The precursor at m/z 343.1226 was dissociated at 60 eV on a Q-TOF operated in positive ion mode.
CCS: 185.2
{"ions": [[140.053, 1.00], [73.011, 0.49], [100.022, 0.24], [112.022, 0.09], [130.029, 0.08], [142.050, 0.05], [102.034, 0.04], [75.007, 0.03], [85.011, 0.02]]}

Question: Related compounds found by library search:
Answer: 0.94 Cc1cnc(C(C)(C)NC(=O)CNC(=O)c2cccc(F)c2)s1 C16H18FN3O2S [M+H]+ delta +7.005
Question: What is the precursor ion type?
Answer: [M+H]+
Question: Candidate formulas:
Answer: C17H18N4O2S (+0.8 ppm), C9H19F5N4O2S (+1.3 ppm), C13H18N4O7 (-6.5 ppm); 78 CHNOPSFCl formulas within 10 ppm
Question: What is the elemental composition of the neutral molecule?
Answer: C17H18N4O2S
Question: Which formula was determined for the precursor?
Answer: C17H19N4O2S+
Question: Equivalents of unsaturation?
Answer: 11
Question: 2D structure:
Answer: Cc1cnc(C(C)(C)NC(=O)CNC(=O)c2ccc(C#N)cc2)s1
